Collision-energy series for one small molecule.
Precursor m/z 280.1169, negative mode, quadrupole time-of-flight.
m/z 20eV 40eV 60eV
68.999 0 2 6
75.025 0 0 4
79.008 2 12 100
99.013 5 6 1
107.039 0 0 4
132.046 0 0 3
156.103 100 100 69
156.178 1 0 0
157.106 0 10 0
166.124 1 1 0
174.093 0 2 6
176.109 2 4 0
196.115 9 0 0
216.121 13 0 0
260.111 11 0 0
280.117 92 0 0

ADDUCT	[M-H]-
FRAGMENTS	260.111 C12H16F2NO3-; 216.121 C11H16F2NO-; 156.103 C8H14NO2-
FORMULA	C12H18F3NO3
SMILES	CC1CCC(NC(=O)CCC(F)(F)F)(C(=O)O)CC1
